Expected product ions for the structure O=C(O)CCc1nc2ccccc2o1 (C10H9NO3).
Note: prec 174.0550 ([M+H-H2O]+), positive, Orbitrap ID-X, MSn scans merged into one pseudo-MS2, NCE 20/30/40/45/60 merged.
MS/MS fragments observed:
65.038   38% | 77.038   10% (C6H5+) | 93.033   11% | 95.049   18% | 104.049   22% (C7H6N+) | 132.044   64% (C8H6NO+) | 146.060   100% (C9H8NO+) | 174.055   79% (C10H8NO2+).
